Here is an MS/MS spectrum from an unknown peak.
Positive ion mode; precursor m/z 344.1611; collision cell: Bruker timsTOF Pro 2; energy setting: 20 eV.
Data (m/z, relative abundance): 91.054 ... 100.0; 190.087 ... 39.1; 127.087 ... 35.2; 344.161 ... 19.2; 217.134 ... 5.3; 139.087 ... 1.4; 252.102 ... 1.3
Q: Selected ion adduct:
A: [M+H]+
Q: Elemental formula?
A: C18H21N3O4
Q: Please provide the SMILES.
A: Cc1cc(CN(C)C(=O)C2COCC(=O)N2Cc2ccccc2)no1
